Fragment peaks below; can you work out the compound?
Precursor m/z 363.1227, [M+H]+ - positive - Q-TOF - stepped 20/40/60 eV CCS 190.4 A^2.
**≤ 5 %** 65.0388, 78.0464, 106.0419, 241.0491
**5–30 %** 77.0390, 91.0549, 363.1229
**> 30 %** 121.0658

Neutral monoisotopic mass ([M+H]+): 363.1227 - 1.0073 = 362.1154 Da
Of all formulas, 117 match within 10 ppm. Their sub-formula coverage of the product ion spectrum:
C22H18O5 0.0 ppm, 100%
C20H20F2O2S +0.6 ppm, 100%
C12H16F2N6O5 +1.1 ppm, 100%
C17H19ClN4O3 +2.4 ppm, 100%
C19H19FO6 -3.2 ppm, 100%
NOTE: C17H19ClN4O3 and C22H18O5 tie on coverage -> reporting C17H19ClN4O3 (+2.4 ppm, RDBE 10)
Consistent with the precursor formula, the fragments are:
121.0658 C8H9O+, loss of C9H11ClN4O2
91.0549 C7H7+, loss of C10H13ClN4O3; benzyl/tropylium
78.0464 C6H6+, loss of C11H14ClN4O3
77.0390 C6H5+, loss of C11H15ClN4O3; phenyl
Spectrum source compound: COc1cccc(CNC(=O)c2nc(N3CCOCC3)ncc2Cl)c1, C17H19ClN4O3.
